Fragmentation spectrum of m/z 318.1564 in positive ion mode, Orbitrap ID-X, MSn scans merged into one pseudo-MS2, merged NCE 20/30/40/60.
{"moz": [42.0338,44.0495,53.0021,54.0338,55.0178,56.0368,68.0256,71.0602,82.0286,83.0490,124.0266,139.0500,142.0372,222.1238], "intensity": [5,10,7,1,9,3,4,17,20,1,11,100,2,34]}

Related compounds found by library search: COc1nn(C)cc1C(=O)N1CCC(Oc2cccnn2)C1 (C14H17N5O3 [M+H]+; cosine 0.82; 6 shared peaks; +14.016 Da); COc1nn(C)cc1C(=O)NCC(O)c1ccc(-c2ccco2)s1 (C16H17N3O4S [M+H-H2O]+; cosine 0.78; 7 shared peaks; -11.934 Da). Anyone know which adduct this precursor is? [M+H]+. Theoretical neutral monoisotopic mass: 317.1488. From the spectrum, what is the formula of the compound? C15H19N5O3. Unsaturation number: 9. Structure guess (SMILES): COc1nn(C)cc1C(=O)N1CCCC(Oc2ccncn2)C1.
